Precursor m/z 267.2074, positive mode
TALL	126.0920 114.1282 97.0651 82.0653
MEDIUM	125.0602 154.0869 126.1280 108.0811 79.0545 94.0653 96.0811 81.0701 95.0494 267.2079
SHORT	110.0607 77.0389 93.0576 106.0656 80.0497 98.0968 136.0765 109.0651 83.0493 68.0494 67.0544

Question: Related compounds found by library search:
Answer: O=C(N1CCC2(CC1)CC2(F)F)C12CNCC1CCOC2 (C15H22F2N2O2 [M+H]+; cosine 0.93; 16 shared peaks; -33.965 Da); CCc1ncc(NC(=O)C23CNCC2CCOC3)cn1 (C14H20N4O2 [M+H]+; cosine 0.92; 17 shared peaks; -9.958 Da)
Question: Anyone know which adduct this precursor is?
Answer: [M+H]+
Question: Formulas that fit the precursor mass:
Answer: C12H27FN2O3 (-1.7 ppm), C15H26N2O2 (+2.6 ppm), C10H27ClN6 (+5.8 ppm), C8H23FN8O (+8.4 ppm); 5 CHNOPSFCl formulas within 10 ppm
Question: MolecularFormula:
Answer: C15H26N2O2
Question: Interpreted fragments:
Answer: 126.0920 C7H12NO+; 114.1282 C7H16N+; 97.0651 C6H9O+
Question: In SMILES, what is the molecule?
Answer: CC1(C)CCN(C(=O)C23CNCC2CCOC3)CC1
Question: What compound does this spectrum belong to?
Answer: rac-1-[(3aR,7aR)-octahydropyrano[3,4-c]pyrrole-3a-carbonyl]-4,4-dimethylpiperidine
Question: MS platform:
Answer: Bruker timsTOF Pro 2
Question: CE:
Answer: 40 eV
Question: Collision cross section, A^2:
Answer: 166.9
